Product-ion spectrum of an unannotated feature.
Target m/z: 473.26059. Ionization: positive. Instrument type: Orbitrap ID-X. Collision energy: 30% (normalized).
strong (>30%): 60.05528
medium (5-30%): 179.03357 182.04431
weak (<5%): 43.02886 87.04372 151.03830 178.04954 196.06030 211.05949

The [M+H]+ assignment implies a neutral mass of 473.26059 - 1.0073 = 472.2533 Da.
The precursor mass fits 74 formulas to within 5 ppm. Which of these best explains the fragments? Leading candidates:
C21H36N4O8 0.0 ppm, 100%
C19H38F2N4O5S +0.5 ppm, 100%
C19H36ClF3N6O2 -1.5 ppm, 97%
C20H34F2N8OS -2.4 ppm, 98%
Tied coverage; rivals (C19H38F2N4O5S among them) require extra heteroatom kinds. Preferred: C21H36N4O8, 0.0 ppm, RDBE 6.
With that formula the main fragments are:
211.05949 C10H11O5+, loss of C11H26N4O3
182.04431 C8H8NO4+, loss of C13H29N3O4
178.04954 C9H8NO3+, loss of C12H29N3O5
60.05528 CH6N3+, loss of C20H31NO8
43.02886 CH3N2+, loss of C20H34N2O8
Substructure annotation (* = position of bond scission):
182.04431 *C1C=C(C(=O)O)OC(*)C1NC(C)=O
60.05528 *N=C(N)N
Is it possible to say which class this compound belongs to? Fatty Acyls / Fatty acid esters
What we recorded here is Laninamivir octanoate, with formula C21H36N4O8 and SMILES CCCCCCCC(=O)OCC(O)C(OC)C1OC(C(=O)O)=CC(N=C(N)N)C1NC(C)=O.
